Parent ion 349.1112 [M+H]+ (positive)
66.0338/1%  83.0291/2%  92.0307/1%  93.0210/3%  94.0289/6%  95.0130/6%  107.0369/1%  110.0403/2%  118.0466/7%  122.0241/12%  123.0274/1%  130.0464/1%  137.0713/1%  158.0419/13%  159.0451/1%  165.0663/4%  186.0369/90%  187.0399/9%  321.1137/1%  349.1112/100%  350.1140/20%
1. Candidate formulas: C16H14F2N4O3 (+1.5 ppm), C10H15F2N8O2P (+4.5 ppm), C15H24O5S2 (-7.4 ppm); 100 CHNOPSFCl formulas within 10 ppm
2. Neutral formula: C16H14F2N4O3
3. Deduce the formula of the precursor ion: C16H15F2N4O3+
4. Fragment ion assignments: 186.0369 C8H6F2NO2+; 165.0663 C8H9N2O2+; 158.0419 C7H6F2NO+; 122.0241 C6H4NO2+; 94.0289 C5H4NO+
5. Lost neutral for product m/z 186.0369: C8H9N3O
6. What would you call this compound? 6-(2,2-difluoroethoxy)-N-[3-(furan-2-yl)-1-methyl-1H-pyrazol-5-yl]pyridine-3-carboxamide
7. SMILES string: C(F)(F)COc1ccc(C(=O)Nc2cc(-c3ccco3)nn2C)cn1
8. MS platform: Bruker timsTOF Pro 2
9. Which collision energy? 20/40/60 eV combined
10. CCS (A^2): 187.0
